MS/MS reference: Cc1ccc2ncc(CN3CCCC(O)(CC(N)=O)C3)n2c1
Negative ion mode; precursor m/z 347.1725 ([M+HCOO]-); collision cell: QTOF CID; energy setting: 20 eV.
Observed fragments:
Mass;Abund;ion
302.1627;4;
301.1670;100;C16H21N4O2-
242.1299;81;C14H16N3O-
145.0757;16;C9H9N2-
96.0448;18;C5H6NO-
CCS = 180.6
